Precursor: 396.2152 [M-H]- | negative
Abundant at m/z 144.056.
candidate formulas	C20H27N7O2 (-0.4 ppm), C17H36NO7P (-1.2 ppm), C18H37FNO3PS (+2.3 ppm), C22H36ClNOS (+4.7 ppm); 28 CHNOPSFCl formulas within 5 ppm
formula	C20H27N7O2
fragments	144.056 C8H6N3-
smiles	N1(C(=O)NCc2cccnc2-n2ccnc2)CCN(CC(=O)N2CCCC2)CC1
instrument	Orbitrap ID-X
collision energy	30% (normalized)
